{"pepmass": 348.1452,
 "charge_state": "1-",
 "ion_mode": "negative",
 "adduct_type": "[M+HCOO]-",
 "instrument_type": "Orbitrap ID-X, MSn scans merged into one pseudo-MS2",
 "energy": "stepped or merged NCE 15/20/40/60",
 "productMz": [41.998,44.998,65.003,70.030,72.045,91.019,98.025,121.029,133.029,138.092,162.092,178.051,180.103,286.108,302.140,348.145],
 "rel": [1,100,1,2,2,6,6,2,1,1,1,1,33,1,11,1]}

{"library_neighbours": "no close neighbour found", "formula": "C17H21NO4", "groups": "amide; alcohol; benzene ring", "smiles": "CC(O)(CNC(=O)C1CC=CCC1)c1ccc2c(c1)OCO2"}
